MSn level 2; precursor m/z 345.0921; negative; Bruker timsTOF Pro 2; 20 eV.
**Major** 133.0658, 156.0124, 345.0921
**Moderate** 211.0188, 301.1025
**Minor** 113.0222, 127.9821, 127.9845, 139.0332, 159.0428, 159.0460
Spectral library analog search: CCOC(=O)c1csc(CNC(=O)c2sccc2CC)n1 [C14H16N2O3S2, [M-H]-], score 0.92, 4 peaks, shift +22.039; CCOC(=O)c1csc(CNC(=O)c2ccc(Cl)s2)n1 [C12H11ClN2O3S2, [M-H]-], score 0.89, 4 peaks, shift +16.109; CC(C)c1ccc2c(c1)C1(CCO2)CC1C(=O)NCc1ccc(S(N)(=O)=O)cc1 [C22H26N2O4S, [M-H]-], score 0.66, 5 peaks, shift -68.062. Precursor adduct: [M-H]-. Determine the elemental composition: C17H18N2O4S. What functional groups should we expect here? ester, amide, benzene ring, thiazole. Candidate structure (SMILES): CCOC(=O)c1csc(CNC(=O)C2CCOc3ccccc32)n1. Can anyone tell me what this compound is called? ethyl 2-{[(3,4-dihydro-2H-1-benzopyran-4-yl)formamido]methyl}-1,3-thiazole-4-carboxylate.
